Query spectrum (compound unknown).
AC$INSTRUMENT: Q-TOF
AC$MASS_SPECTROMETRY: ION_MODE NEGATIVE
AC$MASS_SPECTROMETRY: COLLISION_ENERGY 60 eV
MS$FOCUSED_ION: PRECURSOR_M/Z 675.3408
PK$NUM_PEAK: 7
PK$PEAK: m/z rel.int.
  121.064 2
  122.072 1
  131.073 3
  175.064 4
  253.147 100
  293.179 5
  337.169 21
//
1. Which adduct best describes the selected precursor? [2M-H]-
2. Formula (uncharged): C19H22N4O2
3. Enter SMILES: O=C(O)c1cccc2c1CCCN2Cc1nnc(C2CC2)n1C1CC1
